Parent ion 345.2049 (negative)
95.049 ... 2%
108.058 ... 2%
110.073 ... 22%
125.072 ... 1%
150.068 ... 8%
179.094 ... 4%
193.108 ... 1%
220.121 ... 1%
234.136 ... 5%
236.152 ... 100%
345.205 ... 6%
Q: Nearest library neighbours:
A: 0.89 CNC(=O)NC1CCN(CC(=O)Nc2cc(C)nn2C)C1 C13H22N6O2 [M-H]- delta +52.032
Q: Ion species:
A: [M-H]-
Q: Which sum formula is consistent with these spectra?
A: C17H26N6O2
Q: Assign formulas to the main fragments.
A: 236.152 C11H18N5O-; 150.068 C7H8N3O-; 110.073 C5H8N3-
Q: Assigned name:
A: 2-{4-[(3,5-dimethyl-1,2-oxazol-4-yl)methyl]piperazin-1-yl}-N-(1,3-dimethyl-1H-pyrazol-5-yl)acetamide
Q: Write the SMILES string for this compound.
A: Cc1cc(NC(=O)CN2CCN(Cc3c(C)noc3C)CC2)n(C)n1
Q: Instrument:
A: Bruker timsTOF Pro 2
Q: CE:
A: 40 eV
Q: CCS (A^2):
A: 191.7
